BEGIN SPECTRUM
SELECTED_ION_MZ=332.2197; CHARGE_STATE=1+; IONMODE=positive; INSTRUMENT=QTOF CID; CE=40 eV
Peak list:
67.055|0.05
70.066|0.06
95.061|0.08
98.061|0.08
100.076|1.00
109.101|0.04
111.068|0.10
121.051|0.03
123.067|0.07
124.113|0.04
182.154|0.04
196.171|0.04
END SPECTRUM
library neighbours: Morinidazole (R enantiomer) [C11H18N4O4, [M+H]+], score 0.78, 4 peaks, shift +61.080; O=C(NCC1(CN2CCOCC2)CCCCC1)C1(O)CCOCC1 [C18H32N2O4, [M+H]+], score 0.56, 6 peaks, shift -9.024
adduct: [M+H]+
formula: C16H25N7O
smiles: c1cc2nnnn2nc1NCC1(CN2CCOCC2)CCCCC1
